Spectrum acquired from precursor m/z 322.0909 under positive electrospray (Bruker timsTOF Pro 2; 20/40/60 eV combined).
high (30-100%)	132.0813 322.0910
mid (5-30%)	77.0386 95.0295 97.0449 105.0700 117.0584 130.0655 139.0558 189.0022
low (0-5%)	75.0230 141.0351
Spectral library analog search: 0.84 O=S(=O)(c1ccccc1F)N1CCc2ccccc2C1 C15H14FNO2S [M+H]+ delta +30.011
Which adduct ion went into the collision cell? [M+H]+
What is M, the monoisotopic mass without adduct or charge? 321.0835
Which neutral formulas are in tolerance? C7H18F2N5O3PS (+0.1 ppm), C16H16FNO3S (+0.4 ppm), C10H16ClN5O5 (-1.2 ppm), C8H12F5N5O3 (-7.5 ppm); 63 CHNOPSFCl formulas within 10 ppm
What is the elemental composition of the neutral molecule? C16H16FNO3S
Assign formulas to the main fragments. 189.0022 C7H6FO3S+; 132.0813 C9H10N+; 105.0700 C8H9+; 97.0449 C6H6F+; 95.0295 C6H4F+
What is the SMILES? COc1ccc(F)cc1S(=O)(=O)N1CCc2ccccc2C1
Title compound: 2-(5-fluoro-2-methoxybenzenesulfonyl)-1,2,3,4-tetrahydroisoquinoline
